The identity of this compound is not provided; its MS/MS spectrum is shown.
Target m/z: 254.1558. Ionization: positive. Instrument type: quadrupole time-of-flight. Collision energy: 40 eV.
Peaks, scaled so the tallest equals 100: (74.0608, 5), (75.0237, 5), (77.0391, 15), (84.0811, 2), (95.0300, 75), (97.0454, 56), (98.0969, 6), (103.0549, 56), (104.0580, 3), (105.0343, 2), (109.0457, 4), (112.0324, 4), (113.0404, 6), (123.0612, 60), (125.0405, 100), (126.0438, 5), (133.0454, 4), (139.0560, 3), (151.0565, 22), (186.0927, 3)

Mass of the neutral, [M+H]+ basis: 254.1558 - 1.0073 = 253.1485 Da
Mass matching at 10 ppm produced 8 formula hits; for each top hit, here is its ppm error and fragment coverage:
C14H20FNO2 +2.8 ppm, 97%
C17H19NO +7.3 ppm, 53%
C9H23N3O3S +9.9 ppm, 56%
No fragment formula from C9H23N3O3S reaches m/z 95.0300, yet C14H20FNO2 explains it as C6H4F+.
The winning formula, C14H20FNO2, shows a +2.8 ppm deviation and RDBE 5.
Working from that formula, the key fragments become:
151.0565 C9H8FO+, loss of C5H13NO
125.0405 C7H6FO+, loss of C7H15NO
123.0612 C8H8F+, loss of C6H13NO2
98.0969 C6H12N+, loss of C8H9FO2
97.0454 C6H6F+, loss of C8H15NO2
95.0300 C6H4F+, loss of C8H17NO2
77.0391 C6H5+, loss of C8H16FNO2; phenyl
Conclusion: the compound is OC(CNC1CCCC1)COc1ccc(F)cc1, formula C14H20FNO2.
